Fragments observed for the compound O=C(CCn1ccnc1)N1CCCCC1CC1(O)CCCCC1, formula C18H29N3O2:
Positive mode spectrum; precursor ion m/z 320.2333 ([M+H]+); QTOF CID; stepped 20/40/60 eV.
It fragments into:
mz rel_int assignment
84.081 35 C5H10N+
110.060 21 C6H8NO+
138.092 79 C8H12NO+
206.129 61 C11H16N3O+
234.185 24 C15H24NO+
252.196 35 C15H26NO2+
302.223 88 C18H28N3O+
320.234 100 C18H30N3O2+
Collision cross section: 180.9
